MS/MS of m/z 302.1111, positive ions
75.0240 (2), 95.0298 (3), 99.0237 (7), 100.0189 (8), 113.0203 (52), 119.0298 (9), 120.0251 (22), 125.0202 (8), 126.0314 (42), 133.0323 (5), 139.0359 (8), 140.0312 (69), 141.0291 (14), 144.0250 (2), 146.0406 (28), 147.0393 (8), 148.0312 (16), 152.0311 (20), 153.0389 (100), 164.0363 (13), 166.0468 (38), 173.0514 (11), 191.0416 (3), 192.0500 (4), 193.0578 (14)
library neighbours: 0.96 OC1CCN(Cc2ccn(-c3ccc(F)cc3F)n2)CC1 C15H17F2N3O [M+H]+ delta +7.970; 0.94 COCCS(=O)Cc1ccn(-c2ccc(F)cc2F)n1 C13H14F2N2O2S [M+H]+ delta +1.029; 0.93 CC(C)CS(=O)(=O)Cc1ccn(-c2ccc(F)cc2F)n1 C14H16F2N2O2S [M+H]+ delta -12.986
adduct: [M+H]+
neutral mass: 301.1027
formula: C16H13F2N3O
precursor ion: C16H14F2N3O+
fragments: 193.0578 C10H7F2N2+; 192.0500 C10H6F2N2+; 173.0514 C10H6FN2+; 146.0406 C9H5FN+; 113.0203 C6H3F2+
smiles: Cc1ccn(Cc2ccn(-c3ccc(F)cc3F)n2)c(=O)c1
name: 1-{[1-(2,4-difluorophenyl)-1H-pyrazol-3-yl]methyl}-4-methyl-1,2-dihydropyridin-2-one
instrument: Bruker timsTOF Pro 2
collision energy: 60 eV
ccs: 165.8
